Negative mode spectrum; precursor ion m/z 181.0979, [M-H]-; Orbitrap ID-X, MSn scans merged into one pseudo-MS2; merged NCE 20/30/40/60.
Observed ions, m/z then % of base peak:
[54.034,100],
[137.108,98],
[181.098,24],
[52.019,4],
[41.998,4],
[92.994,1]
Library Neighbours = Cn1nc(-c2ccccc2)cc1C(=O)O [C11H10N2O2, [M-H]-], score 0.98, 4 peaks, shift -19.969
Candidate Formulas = C9H14N2O2 (-1.9 ppm), C4H15ClN6 (+2.8 ppm)
Formula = C9H14N2O2
Fragments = 137.108 C8H13N2-
Neutral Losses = CO2 (carbon dioxide) to 137.108
Smiles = CC(C)(C)c1cc(C(=O)O)n(C)n1
